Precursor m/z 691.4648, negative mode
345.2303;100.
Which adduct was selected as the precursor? [2M-H]-
What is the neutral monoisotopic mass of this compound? 346.2369
Based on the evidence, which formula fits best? C19H30N4O2
Top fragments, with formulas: 345.2303 C19H29N4O2-
Instrument: Bruker timsTOF Pro 2
Energy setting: 20/40/60 eV combined
CCS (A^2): 268.3
